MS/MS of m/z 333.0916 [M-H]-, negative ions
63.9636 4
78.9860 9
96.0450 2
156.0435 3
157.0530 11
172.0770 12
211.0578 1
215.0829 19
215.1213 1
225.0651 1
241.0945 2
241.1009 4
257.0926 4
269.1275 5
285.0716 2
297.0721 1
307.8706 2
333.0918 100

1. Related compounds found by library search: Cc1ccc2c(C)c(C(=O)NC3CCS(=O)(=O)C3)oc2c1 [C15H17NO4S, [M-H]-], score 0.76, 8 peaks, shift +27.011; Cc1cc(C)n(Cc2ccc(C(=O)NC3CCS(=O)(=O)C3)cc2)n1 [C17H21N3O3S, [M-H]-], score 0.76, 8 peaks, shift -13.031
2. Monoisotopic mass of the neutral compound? 334.0987
3. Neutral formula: C16H18N2O4S
4. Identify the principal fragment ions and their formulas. 215.0829 C12H11N2O2-; 172.0770 C11H10NO-; 78.9860 CH3O2S-
5. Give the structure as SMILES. COc1ccc2cc(C(=O)NC3CCS(=O)(=O)C3)c(C)nc2c1
6. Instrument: Bruker timsTOF Pro 2
7. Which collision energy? stepped 20/40/60 eV
8. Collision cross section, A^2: 191.8
